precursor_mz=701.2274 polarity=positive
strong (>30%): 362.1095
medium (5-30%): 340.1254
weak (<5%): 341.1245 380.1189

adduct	[2M+Na]+
formula	C16H16F3N3O2
precursor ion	C32H32F6N6NaO4+
instrument	Bruker timsTOF Pro 2
collision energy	stepped 20/40/60 eV
ccs	232.5
